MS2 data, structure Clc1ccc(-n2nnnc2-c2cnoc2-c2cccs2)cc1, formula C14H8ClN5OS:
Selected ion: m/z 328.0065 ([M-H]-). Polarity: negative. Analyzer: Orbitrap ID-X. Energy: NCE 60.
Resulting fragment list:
42.009 120
65.998 84
78.009 47
136.993 60
151.006 83
174.996 69
187.992 23
188.999 999
